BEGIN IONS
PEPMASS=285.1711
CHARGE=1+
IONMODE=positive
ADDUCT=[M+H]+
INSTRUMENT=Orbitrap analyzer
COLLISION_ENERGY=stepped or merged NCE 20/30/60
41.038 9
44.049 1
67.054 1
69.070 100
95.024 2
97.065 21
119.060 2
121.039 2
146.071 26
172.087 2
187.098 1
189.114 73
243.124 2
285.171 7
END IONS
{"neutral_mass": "284.1637", "formula": "C16H20N4O", "rdbe": "9", "smiles": "N#Cc1cccc(N2CCN(C(=O)C3CCCC3)CC2)n1"}
